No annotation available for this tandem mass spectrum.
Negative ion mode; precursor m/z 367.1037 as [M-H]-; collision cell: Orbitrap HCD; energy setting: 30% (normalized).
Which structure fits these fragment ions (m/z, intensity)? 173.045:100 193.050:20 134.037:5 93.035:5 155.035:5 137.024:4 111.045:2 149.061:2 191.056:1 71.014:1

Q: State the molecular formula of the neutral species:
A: C17H20O9
Q: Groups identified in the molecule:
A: carboxylic acid; ester; phenol; alcohol; methoxy; benzene ring
Q: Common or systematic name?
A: 4-Feruloylquinic acid
Q: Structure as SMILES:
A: COc1cc(C=CC(=O)OC2C(O)CC(O)(C(=O)O)CC2O)ccc1O
Q: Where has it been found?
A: Coffea canephora, Coffea arabica
